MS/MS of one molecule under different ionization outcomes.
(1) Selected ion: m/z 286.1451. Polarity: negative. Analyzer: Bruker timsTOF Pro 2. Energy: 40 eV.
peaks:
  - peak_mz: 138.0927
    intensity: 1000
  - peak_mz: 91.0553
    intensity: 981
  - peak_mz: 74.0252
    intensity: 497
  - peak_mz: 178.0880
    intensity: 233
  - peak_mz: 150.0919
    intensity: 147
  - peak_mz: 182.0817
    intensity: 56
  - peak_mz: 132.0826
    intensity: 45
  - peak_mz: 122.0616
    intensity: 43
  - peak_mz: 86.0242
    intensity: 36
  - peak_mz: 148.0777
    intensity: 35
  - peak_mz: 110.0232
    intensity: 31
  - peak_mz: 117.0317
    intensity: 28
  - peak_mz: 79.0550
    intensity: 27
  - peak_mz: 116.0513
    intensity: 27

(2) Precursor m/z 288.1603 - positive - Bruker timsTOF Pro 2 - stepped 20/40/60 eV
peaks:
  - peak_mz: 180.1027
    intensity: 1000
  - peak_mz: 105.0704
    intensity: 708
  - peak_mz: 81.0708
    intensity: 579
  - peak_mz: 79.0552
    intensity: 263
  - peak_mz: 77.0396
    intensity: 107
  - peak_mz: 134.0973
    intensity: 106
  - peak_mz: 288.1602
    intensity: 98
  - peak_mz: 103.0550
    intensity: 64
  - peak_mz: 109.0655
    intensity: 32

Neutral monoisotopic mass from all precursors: 287.1524 from 286.1451 as [M-H]-, 287.1530 from 288.1603 as [M+H]+.
Question: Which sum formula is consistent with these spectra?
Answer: C17H21NO3
Question: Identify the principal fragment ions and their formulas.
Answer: from the [M+H]+ precursor, 180.1027 C10H14NO2+, 105.0704 C8H9+, 81.0708 C6H9+, 79.0552 C6H7+, 77.0396 C6H5+
Question: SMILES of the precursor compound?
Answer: O=C(O)CN(CCc1ccccc1)C(=O)C1CC=CCC1
Question: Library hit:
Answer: 2-[1-(cyclohex-3-en-1-yl)-N-(2-phenylethyl)formamido]acetic acid
